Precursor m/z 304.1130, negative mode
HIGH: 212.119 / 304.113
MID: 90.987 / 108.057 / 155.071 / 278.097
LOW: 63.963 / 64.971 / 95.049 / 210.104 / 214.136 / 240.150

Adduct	[M-H]-
Candidate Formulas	C9H18F3N3O5 (+1.4 ppm), C15H19N3O2S (+1.6 ppm), C10H19F4N3OS (+5.8 ppm), C12H21Cl2N5 (+9.4 ppm); 39 CHNOPSFCl formulas within 10 ppm
Formula	C15H19N3O2S
Smiles	O=S1(=O)CCc2nnc(CCCc3ccccc3)n2CC1
Instrument	Bruker timsTOF Pro 2
Collision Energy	stepped 20/40/60 eV
Ccs	174.8
